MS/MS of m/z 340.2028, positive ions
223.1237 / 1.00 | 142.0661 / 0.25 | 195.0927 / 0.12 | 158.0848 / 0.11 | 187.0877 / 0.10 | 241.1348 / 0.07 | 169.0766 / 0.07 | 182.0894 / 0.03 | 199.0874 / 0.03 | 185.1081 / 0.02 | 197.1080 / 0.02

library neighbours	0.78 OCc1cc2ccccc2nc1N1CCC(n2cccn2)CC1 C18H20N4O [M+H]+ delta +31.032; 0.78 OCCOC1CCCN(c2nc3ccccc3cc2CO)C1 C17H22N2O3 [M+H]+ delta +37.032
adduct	[M+H]+
neutral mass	339.1947
formula	C20H25N3O2
precursor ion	C20H26N3O2+
rdbe	10
groups	amide; alcohol; benzene ring; pyridine; piperidine
smiles	O=C(NC1CCN(c2nc3ccccc3cc2CO)CC1)C1CCC1
instrument	Bruker timsTOF Pro 2
collision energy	40 eV
ccs	181.5
